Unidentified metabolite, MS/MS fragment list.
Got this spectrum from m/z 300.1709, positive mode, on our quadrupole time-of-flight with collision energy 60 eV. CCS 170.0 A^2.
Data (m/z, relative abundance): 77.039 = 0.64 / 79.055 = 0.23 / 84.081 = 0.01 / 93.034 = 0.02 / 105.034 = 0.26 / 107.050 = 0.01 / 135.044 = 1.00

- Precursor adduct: [M+H]+
- Best-matching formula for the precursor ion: C17H22N3O2+
- Give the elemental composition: C17H21N3O2
- Resolved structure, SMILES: Cc1cnn(C2CCCN(Cc3cccc4c3OCO4)C2)c1
- Compound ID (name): 1-[(1,3-dioxaindan-4-yl)methyl]-3-(4-methyl-1H-pyrazol-1-yl)piperidine
